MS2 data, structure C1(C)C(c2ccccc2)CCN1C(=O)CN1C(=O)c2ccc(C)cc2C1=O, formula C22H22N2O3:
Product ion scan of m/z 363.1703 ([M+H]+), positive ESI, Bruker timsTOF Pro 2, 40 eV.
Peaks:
DOMINANT, 30-100%: 174.056 | INTERMEDIATE, 5-30%: 91.055 105.071 117.071 130.078 145.102 | MINOR, 0-5%: 115.055 143.086 147.045 162.129
CCS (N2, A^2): 188.5
